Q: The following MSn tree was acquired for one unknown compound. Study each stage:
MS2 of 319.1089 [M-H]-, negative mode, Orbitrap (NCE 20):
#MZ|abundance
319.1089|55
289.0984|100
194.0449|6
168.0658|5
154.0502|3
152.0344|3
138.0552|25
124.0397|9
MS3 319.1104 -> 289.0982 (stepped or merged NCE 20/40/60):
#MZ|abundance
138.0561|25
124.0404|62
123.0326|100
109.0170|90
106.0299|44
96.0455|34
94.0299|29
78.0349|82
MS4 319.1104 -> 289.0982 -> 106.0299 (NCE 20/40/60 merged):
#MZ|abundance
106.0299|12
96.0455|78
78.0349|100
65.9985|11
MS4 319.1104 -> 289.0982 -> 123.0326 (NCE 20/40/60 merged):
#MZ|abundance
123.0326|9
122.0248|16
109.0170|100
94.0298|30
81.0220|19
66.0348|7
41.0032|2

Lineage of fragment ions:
C16H16FN2O4- -(CH2O)-> C15H14FN2O3- -(C9H10FNO2)-> C6H4NO-
C16H16FN2O4- -(CH2O)-> C15H14FN2O3- -(C9H9FNO)-> C6H5NO2-
Q: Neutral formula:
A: C16H17FN2O4
Q: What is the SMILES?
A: c1cc(CNC(=O)Cn2cc(OC)c(=O)cc2CO)ccc1F
